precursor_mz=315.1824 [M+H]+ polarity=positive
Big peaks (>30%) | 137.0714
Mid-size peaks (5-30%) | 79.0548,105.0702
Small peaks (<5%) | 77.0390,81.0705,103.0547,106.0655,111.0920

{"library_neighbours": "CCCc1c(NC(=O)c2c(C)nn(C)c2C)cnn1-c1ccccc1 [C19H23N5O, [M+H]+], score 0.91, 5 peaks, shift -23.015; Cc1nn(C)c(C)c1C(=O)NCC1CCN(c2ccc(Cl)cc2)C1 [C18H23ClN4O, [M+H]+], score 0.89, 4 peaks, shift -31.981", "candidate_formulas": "C11H28Cl2N6 (-0.4 ppm), C17H22N4O2 (+2.7 ppm), C17H30OS2 (+4.2 ppm), C9H26N6O4S (+4.8 ppm), C11H27ClN4O4 (+9.7 ppm); 27 CHNOPSFCl formulas within 10 ppm", "formula": "C17H22N4O2", "smiles": "Cc1nn(C)c(C)c1C(=O)N(C)C(CC(N)=O)c1ccccc1", "instrument": "Bruker timsTOF Pro 2", "collision_energy": "60 eV", "ccs": "173.2"}
